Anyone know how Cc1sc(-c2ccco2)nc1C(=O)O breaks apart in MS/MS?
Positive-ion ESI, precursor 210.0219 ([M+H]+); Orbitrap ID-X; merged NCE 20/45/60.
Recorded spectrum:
# LARGE (>30%)
138.0370	210.0218
# MEDIUM (5-30%)
94.0648	123.0134	137.0291	182.0269
# SMALL (<5%)
44.9792	70.9947	105.0570	136.0214	164.0163	166.0320
